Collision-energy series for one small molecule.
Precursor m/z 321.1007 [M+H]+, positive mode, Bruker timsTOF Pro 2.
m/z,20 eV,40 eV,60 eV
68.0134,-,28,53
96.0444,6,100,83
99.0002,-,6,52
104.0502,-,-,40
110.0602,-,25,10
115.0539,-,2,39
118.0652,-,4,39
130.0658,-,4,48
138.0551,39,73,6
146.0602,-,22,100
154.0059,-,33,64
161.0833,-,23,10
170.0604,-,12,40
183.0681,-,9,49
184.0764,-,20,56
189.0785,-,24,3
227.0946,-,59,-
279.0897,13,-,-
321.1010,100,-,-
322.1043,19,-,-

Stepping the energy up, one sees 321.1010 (C16H18ClN2O3+) lose its lead to 146.0602 (C9H8NO+).
Label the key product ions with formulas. 279.0897 C14H16ClN2O2+; 154.0059 C7H5ClNO+; 146.0602 C9H8NO+; 138.0551 C7H8NO2+; 130.0658 C9H8N+; 118.0652 C8H8N+; 115.0539 C9H7+; 110.0602 C6H8NO+
Composition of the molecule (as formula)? C16H17ClN2O3
Structure, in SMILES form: CCc1noc(C)c1C(=O)N1CC(C)Oc2c(Cl)cccc21
